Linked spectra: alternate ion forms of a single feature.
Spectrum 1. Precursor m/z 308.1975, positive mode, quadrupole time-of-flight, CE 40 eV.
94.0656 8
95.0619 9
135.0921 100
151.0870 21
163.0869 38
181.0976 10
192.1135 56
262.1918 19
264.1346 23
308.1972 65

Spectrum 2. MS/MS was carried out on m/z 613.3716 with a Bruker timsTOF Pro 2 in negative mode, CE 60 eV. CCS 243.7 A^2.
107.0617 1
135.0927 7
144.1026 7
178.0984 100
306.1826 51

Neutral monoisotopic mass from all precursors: 307.1902 from 308.1975 as [M+H]+, 307.1894 from 613.3716 as [2M-H]-.
What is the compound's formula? C16H25N3O3
Assign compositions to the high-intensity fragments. from the [M+H]+ precursor, 264.1346 C13H18N3O3+, 192.1135 C10H14N3O+, 163.0869 C9H11N2O+, 151.0870 C8H11N2O+, 135.0921 C8H11N2+
Elucidated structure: CCC(CC)(CNC(=O)C1CCc2cnc(C)n2C1)C(=O)O
